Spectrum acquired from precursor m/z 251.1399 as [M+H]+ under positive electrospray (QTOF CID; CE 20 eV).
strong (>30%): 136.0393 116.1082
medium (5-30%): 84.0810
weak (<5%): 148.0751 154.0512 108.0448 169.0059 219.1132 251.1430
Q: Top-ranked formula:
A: C13H18N2O3
Q: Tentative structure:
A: [nH]1c(C)ccc(C(=O)N(CCOC)C2CC2)c1=O
